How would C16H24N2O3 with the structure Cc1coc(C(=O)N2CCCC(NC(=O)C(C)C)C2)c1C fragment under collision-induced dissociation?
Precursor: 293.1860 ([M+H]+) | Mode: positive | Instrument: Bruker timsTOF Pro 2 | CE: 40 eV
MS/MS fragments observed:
<5%: [127.087 [C6H11N2O+] 154.123 [C9H16NO+] 197.129 [C10H17N2O2+]]
5-30%: [84.082 [C5H10N+] 206.119 [C12H16NO2+]]
>30%: [123.045 [C7H7O2+]]
CCS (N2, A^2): 168.2
